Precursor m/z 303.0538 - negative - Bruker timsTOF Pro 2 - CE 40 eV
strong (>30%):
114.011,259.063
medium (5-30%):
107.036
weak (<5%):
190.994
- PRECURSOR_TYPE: [M-H]-
- Neutral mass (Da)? 304.0615
- Give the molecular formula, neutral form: C15H13ClN2O3
- Formula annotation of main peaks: 259.063 C14H12ClN2O-, 114.011 C5H5ClN-
- Assigned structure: Cn1cc(Cl)cc1C(=O)N1CC(C(=O)O)c2ccccc21
